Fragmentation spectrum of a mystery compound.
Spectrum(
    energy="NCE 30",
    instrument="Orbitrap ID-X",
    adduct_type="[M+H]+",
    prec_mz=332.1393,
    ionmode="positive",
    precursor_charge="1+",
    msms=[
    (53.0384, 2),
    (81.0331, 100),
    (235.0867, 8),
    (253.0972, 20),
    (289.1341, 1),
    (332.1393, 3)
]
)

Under [M+H]+, neutral M equals 332.1393 - 1.0073 = 331.1320 Da.
27 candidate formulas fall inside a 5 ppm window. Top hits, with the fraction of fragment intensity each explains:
C20H17N3O2 -0.2 ppm, 100%
C12H18F5N3O2 +0.3 ppm, 100%
C11H19FN7O2P -0.5 ppm, 100%
C10H15F2N9O2 +1.0 ppm, 100%
C12H21N5O4S +1.8 ppm, 100%
Tie-break: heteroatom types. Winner C20H17N3O2 (-0.2 ppm, RDBE 14); runner-up C12H18F5N3O2 needs more element kinds.
My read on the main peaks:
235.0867 C15H11N2O+, loss of C5H7NO
81.0331 C5H5O+, loss of C15H13N3O
Confirmed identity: N-[(FURAN-2-YL)METHYL]-3-(4-METHYLPHENYL)IMIDAZO[1,2-A]PYRIDINE-2-CARBOXAMIDE, C20H17N3O2, Cc1ccc(-c2c(C(=O)NCc3ccco3)nc3ccccn23)cc1
